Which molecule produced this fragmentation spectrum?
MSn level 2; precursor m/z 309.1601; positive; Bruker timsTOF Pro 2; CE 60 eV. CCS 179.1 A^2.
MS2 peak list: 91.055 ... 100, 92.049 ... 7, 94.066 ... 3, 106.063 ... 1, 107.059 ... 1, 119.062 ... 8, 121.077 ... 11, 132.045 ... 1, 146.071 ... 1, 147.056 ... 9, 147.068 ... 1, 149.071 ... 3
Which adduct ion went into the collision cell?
[M+H]+
Assign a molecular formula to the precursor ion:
C19H21N2O2+
What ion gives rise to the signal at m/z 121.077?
C7H9N2+
Which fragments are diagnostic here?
91.055 = benzyl/tropylium
Proposed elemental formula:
C19H20N2O2
Annotation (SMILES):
c1cc2c(cc1NC(=O)CC(CC)c1ccccc1)CC(=O)N2
